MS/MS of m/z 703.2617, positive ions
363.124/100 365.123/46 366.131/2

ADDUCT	[2M+Na]+
NEUTRAL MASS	340.1354
FORMULA	C17H22ClFN2O2
FRAGMENTS	363.124 C17H22ClFN2NaO2+
INSTRUMENT	Bruker timsTOF Pro 2
COLLISION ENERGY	20/40/60 eV combined
CCS	281.7
